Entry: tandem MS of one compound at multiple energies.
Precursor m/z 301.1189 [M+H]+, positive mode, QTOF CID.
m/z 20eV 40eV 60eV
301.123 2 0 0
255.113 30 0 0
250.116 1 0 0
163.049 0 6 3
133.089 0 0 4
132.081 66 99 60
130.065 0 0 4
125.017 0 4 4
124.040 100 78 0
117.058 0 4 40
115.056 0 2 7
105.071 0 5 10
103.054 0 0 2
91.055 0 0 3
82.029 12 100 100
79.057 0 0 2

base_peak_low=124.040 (C6H6NO2+); base_peak_high=82.029 (C4H4NO+)
Q: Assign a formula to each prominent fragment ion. 255.113 C15H15N2O2+, 132.081 C9H10N+, 124.040 C6H6NO2+, 117.058 C8H7N+, 82.029 C4H4NO+
Elemental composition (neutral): C16H16N2O4
Structure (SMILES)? Cc1noc(C)c1C(=O)N1CCc2ccccc2C1C(=O)O
